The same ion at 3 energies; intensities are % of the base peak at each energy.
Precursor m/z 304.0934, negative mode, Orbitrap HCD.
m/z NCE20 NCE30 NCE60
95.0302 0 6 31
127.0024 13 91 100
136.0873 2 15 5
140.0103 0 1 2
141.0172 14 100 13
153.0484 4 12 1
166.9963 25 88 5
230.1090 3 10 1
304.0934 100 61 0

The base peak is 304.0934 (C15H15FN3OS-) when the collision energy is low and 127.0024 (C6H4FS-) when it is high.
{"adduct": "[M-H]-", "fragments": "141.0172 C7H6FS-, 136.0873 C7H10N3-, 127.0024 C6H4FS-, 95.0302 C6H4F-", "formula": "C15H16FN3OS", "smiles": "c1cc(F)ccc1SCC(=O)Nc1c2c(nn1C)CCC2"}
